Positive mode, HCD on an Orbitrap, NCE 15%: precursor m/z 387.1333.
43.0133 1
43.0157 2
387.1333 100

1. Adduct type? [M+H]+
2. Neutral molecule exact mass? 386.1267
3. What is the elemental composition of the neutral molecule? C23H18N2O4
4. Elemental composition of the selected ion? C23H19N2O4+
